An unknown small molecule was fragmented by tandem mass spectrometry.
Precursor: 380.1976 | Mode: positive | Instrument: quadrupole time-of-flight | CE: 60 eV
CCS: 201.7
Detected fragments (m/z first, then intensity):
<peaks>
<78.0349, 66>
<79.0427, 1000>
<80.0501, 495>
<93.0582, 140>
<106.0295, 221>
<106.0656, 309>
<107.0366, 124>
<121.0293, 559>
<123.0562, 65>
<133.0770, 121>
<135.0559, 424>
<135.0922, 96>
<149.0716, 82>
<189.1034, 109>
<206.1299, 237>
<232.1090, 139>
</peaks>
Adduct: [M+H]+
Neutral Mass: 379.1896
Precursor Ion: C22H26N3O3+
Fragments: 135.0559 C7H7N2O+; 121.0293 C7H5O2+; 106.0656 C7H8N+; 80.0501 C5H6N+; 79.0427 C5H5N+
Formula: C22H25N3O3
Rdbe: 12
Smiles: O=C(NC1CCN(C(=O)c2ccncc2)CC1)c1ccccc1OCC1CC1
Name: 2-(cyclopropylmethoxy)-N-[1-(pyridine-4-carbonyl)piperidin-4-yl]benzamide
